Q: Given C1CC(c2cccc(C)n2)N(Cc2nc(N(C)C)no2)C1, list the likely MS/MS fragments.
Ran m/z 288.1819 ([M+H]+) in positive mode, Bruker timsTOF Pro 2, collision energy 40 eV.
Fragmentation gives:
+++ (>30%):
94.0662 [C6H8N+], 131.0740 [C9H9N+], 146.0974 [C10H12N+], 147.0930 [C9H11N2+], 175.1240 [C11H15N2+]
++ (5-30%):
82.0662 [C5H8N+], 120.0819 [C8H10N+], 133.0889 [C9H11N+], 134.0972 [C9H12N+], 144.0816 [C10H10N+], 158.0972 [C11H12N+]
+ (<5%):
173.1086 [C11H13N2+]
